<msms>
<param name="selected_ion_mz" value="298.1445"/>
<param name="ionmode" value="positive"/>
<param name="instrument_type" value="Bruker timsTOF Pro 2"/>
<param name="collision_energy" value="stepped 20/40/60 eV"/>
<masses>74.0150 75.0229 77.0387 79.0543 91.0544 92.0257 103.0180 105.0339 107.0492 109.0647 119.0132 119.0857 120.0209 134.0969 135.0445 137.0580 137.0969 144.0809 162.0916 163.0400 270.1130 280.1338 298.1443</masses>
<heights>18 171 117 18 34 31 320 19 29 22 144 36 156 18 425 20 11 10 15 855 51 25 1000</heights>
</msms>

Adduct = [M+H]+
Formula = C18H19NO3
Smiles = CCc1cccc(C)c1NC(=O)c1ccc(C(=O)OC)cc1
Name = methyl 4-[(2-ethyl-6-methylphenyl)carbamoyl]benzoate
